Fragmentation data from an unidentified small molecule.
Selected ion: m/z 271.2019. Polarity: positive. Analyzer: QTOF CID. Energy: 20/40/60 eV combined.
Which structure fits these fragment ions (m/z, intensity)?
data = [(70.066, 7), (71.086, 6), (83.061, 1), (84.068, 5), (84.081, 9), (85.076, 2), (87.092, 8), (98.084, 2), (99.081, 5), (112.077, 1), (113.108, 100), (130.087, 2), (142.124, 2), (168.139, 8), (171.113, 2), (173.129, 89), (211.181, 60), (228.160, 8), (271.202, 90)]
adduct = [M+H]+
neutral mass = 270.1943
precursor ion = C14H27N2O3+
fragments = 228.160 C12H22NO3+; 211.181 C12H23N2O+; 173.129 C8H17N2O2+; 168.139 C10H18NO+; 113.108 C6H13N2+; 87.092 C4H11N2+; 84.081 C5H10N+; 70.066 C4H8N+
neutral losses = C2H4O2 (acetic acid) to 211.181
formula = C14H26N2O3
rdbe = 3
groups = carboxylic acid, amide, tertiary amine, piperazine
smiles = CCC(C)CC(=O)N1CCN(C(C)CC(=O)O)CC1
